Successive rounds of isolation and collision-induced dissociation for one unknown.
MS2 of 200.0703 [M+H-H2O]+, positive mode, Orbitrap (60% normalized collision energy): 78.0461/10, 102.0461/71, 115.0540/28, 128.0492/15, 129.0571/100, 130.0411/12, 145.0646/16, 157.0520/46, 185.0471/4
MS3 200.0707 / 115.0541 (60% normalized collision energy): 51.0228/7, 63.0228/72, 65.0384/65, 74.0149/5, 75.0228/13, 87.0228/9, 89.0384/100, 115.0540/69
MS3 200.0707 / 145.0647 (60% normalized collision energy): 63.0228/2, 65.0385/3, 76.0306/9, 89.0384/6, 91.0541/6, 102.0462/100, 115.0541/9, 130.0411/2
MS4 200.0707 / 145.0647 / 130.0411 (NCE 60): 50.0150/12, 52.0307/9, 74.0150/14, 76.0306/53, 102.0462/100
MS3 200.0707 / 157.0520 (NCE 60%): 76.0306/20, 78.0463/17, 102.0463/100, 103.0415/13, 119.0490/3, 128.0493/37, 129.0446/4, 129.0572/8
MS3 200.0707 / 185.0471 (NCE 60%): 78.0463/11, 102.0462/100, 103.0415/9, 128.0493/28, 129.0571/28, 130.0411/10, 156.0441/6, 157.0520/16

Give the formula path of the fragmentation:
C12H10NO2+, minus C2HNO gives C10H9O+, minus CH3 gives C9H6O+
C12H10NO2+, minus C2H3O gives C10H7NO+
C12H10NO2+, minus CH3 gives C11H7NO2+
Composition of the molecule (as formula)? C12H11NO3. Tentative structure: COc1cccc(-c2c[nH]cc2C(=O)O)c1.
